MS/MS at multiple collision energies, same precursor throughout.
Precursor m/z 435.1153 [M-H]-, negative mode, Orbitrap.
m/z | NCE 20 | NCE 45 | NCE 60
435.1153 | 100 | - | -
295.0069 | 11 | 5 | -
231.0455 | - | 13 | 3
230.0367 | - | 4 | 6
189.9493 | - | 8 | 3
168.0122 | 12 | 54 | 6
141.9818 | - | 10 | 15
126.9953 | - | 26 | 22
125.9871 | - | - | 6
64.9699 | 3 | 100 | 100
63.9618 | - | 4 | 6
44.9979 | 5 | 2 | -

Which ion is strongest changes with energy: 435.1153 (C21H24ClN2O4S-) at the low end, 64.9699 (HO2S-) at the high end.
{"fragments": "168.0122 C7H6NO2S-; 126.9953 C6H4ClO-; 64.9699 HO2S-", "formula": "C21H25ClN2O4S", "smiles": "O=C(COc1ccc(S(=O)(=O)NCc2ccccc2)cc1Cl)N1CCCCCC1"}
